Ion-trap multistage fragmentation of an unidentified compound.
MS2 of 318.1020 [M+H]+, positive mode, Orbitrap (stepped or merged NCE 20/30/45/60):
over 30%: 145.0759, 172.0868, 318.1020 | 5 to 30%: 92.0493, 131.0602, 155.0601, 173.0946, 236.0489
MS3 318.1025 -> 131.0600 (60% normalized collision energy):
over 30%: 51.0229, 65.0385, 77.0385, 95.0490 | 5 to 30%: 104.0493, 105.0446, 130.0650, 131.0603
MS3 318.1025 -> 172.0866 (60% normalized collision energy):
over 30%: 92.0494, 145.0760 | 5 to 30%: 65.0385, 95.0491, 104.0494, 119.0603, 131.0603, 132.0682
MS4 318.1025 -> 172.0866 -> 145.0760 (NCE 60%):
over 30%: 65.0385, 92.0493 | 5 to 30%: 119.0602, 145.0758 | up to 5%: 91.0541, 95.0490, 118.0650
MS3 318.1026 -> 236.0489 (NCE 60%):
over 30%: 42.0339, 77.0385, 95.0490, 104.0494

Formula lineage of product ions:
C14H16N5O2S+ -(C4H6N2O2S)-> C10H10N3+ -(CHN)-> C9H9N2+
C14H16N5O2S+ -(C4H6N2)-> C10H10N3O2S+
Which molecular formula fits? C14H15N5O2S
Tentative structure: Cc1cc(NS(=O)(=O)c2cnn(C)c2)n(-c2ccccc2)n1
